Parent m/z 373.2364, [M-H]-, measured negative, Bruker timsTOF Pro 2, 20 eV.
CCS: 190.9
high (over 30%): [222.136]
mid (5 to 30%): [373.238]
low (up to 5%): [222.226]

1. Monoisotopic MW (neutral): 374.2430
2. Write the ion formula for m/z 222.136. C10H16N5O-
3. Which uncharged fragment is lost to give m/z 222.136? C9H13NO
4. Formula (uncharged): C19H30N6O2
5. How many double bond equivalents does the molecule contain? 8
6. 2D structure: CN(Cc1cc(=O)[nH]c(N)n1)C1CCN(C(=O)NCC2(C3CC3)CCC2)C1
